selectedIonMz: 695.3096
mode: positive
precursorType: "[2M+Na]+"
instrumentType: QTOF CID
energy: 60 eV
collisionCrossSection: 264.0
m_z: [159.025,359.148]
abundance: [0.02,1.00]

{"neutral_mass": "336.1586", "formula": "C19H20N4O2", "fragments": "359.148 C19H20N4NaO2+"}
